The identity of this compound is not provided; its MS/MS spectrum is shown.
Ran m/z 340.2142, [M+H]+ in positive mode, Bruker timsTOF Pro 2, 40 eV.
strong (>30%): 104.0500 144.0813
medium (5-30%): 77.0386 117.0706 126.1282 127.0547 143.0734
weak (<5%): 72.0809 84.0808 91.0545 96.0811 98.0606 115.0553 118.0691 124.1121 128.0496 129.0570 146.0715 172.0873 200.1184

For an [M+H]+ ion, the uncharged species has mass 340.2142 - 1.0073 = 339.2069 Da.
Mass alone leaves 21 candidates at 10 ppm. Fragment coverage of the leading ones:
C16H26FN5O2 -0.4 ppm, 94%
C17H30N3O2P -1.9 ppm, 93%
C19H25N5O +3.0 ppm, 97%
C16H29N5OS -7.0 ppm, 92%
C19H25N5O accounts for the largest share of fragment intensity and is selected (+3.0 ppm, RDBE 10).
Candidate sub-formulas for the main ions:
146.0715 C8H8N3+, loss of C11H18N2O
126.1282 C8H16N+, loss of C11H10N4O
124.1121 C8H14N+, loss of C11H12N4O
104.0500 C7H6N+, loss of C12H20N4O
98.0606 C5H8NO+, loss of C14H18N4
77.0386 C6H5+, loss of C13H21N5O; phenyl
These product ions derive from C1CC1CN(CC1CC1)C(=O)NC(C)c1cn(-c2ccccc2)nn1, molecular formula C19H25N5O.
